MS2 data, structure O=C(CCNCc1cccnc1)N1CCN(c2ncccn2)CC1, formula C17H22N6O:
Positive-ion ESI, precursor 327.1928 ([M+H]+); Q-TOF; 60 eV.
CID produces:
| m/z | rel. int. | ion |
|---|---|---|
| 65.0389 | 68 |  |
| 79.0292 | 62 | C4H3N2+ |
| 80.0499 | 86 | C5H6N+ |
| 92.0497 | 999 | C6H6N+ |
| 94.0644 | 69 | C6H8N+ |
| 95.0607 | 98 | C5H7N2+ |
| 96.0556 | 40 | C4H6N3+ |
| 121.0763 | 41 | C7H9N2+ |
| 122.0715 | 796 | C6H8N3+ |
| 133.0636 | 31 |  |
| 148.0873 | 148 | C8H10N3+ |
| 149.0840 | 43 | C7H9N4+ |
